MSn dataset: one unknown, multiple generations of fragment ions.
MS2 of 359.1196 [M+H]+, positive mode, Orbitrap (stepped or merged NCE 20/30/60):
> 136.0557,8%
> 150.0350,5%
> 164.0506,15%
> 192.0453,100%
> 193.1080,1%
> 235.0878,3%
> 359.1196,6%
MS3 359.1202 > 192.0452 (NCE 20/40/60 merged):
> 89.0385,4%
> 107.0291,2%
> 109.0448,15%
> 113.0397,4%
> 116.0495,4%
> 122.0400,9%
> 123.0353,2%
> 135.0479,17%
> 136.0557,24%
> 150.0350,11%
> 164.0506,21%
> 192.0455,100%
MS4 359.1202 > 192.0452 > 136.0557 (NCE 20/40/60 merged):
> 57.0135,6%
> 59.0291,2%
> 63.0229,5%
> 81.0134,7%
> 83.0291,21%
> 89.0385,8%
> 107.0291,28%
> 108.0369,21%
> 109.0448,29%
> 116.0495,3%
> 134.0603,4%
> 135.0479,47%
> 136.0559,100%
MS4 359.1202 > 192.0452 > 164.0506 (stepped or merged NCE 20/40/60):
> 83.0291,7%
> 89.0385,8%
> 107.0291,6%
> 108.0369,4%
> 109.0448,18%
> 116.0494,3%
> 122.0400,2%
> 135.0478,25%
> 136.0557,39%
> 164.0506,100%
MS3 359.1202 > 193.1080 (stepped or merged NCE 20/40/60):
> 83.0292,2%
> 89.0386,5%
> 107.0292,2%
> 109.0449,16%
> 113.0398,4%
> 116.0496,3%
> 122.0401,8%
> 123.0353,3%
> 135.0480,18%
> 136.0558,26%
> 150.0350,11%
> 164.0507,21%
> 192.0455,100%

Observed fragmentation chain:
C19H17F2N2O3+ -(C9H10FNO)-> C10H7FNO2+ -(C2O2)-> C8H7FN+
C19H17F2N2O3+ -(C9H10FNO)-> C10H7FNO2+ -(CO)-> C9H7FNO+
From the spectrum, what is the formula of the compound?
C19H16F2N2O3
Resolved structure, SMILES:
O=C1CCc2cc(C(=O)N3CCOc4cccc(F)c4C3)c(F)cc2N1
